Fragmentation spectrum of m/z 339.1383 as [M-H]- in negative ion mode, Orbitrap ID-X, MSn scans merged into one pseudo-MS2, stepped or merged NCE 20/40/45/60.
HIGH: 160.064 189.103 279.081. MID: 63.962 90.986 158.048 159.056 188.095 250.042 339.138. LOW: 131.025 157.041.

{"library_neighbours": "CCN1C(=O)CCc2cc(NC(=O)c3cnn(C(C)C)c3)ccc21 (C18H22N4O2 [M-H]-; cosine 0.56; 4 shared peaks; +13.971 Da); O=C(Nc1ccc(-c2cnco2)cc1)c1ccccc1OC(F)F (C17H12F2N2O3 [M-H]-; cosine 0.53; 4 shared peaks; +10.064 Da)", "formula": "C16H24N2O4S", "fragments": "279.081 C13H15N2O3S-; 189.103 C11H13N2O-; 160.064 C9H8N2O-", "groups": "lactam, aniline nitrogen, sulfonamide, benzene ring", "smiles": "CCN1C(=O)CCc2cc(NS(=O)(=O)CCOC(C)C)ccc21"}
